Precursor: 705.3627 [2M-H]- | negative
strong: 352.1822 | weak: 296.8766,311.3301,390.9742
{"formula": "C19H23N5O2", "instrument": "Bruker timsTOF Pro 2", "collision_energy": "20 eV", "ccs": "269.4"}
